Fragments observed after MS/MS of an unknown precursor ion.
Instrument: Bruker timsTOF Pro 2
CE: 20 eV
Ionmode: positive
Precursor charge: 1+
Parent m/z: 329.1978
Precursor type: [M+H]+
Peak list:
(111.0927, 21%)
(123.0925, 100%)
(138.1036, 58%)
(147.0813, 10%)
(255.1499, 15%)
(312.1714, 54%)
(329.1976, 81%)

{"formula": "C18H24N4O2", "smiles": "c12cccc(OC)c1CCC2(N)C(=O)NCc1c(C)nn(C)c1C", "name": "1-amino-4-methoxy-N-[(1,3,5-trimethyl-1H-pyrazol-4-yl)methyl]-2,3-dihydro-1H-indene-1-carboxamide"}
